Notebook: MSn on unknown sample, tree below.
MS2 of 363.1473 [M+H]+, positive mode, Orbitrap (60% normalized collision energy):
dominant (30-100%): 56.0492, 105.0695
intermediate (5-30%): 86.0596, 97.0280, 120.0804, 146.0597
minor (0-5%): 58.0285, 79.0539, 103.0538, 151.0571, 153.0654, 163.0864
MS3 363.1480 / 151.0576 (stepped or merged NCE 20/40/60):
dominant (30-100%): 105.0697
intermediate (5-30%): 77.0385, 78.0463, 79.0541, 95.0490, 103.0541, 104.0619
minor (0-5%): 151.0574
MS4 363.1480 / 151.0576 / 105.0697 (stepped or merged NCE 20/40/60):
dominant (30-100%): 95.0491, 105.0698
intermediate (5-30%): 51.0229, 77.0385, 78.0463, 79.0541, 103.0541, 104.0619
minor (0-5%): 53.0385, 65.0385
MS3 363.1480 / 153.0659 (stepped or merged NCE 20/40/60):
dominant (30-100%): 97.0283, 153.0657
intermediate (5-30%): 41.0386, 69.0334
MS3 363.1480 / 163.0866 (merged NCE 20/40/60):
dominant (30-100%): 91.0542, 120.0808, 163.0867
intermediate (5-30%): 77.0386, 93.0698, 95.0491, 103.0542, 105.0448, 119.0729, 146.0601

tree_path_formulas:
C17H23N4O3S+, minus C8H12N4O3 gives C9H11S+, minus CH2S gives C8H9+
C17H23N4O3S+, minus C10H14N2OS gives C7H9N2O2+
C17H23N4O3S+, minus C8H12N2O2S gives C9H11N2O+
FORMULA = C17H22N4O3S
SMILES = CSCc1cccc(CNC(=O)NC2CCOC2c2nc(C)no2)c1
NAME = rac-3-[(2R,3S)-2-(3-methyl-1,2,4-oxadiazol-5-yl)oxolan-3-yl]-1-({3-[(methylsulfanyl)methyl]phenyl}methyl)urea
